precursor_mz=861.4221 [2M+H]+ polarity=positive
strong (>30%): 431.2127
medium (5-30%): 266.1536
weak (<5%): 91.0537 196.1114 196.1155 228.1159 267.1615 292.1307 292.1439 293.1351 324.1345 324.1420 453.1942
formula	C27H27FN2O2
fragments	431.2127 C27H28FN2O2+, 266.1536 C18H20NO+, 196.1114 C14H14N+
smiles	O=C(NCCc1ccc(F)cc1)C1CCC(=O)N(Cc2ccccc2)C1c1ccccc1
instrument	Bruker timsTOF Pro 2
collision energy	40 eV
ccs	294.0
